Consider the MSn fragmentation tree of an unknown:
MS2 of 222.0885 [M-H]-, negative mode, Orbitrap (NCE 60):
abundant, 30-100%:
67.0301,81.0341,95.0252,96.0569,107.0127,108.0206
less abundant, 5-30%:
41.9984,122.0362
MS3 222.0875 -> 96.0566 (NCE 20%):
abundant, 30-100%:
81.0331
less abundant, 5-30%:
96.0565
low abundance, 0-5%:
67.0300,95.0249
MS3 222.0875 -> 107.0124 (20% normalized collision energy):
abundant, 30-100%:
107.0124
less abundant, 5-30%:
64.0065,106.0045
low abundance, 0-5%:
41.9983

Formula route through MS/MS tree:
C10H12N3O3- -(C6H6O3)-> C4H6N3-
C10H12N3O3- -(C6H11O2)-> C4HN3O-
Question: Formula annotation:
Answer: C10H13N3O3
Question: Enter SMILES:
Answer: C1(=O)CCC(C(=O)O)CN1c1cnn(C)c1
